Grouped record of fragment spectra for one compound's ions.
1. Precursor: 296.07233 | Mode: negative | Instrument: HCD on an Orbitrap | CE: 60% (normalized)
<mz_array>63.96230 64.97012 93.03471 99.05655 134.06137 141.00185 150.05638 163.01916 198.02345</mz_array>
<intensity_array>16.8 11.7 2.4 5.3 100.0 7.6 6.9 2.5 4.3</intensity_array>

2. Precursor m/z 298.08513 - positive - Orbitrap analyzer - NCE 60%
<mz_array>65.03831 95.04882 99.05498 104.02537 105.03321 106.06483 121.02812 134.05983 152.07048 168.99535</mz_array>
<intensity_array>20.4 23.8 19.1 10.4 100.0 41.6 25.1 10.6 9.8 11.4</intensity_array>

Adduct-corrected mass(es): 297.0796 from 296.07233 as [M-H]-; 297.0779 from 298.08513 as [M+H]+.
Formula: C12H15N3O4S
Fragments: from the [M+H]+ precursor, 168.99535 C7H5O3S+; 134.05983 C8H8NO+; 106.06483 C7H8N+; 105.03321 C7H5O+; 99.05498 C4H7N2O+
Smiles: O=C1CN(S(=O)(=O)c2cccc(C(=O)NC)c2)CCN1
